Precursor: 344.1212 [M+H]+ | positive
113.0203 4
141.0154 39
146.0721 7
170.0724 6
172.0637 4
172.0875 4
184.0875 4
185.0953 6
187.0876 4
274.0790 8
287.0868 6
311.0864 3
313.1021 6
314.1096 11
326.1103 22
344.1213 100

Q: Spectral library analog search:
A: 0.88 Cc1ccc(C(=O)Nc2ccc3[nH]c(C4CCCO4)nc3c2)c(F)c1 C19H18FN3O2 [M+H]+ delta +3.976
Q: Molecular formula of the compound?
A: C18H15F2N3O2
Q: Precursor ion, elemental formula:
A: C18H16F2N3O2+
Q: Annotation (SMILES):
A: O=C(Nc1ccc2[nH]c(C3CCCO3)nc2c1)c1c(F)cccc1F
Q: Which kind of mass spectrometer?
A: Bruker timsTOF Pro 2
Q: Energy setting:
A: stepped 20/40/60 eV
Q: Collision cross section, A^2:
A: 185.2
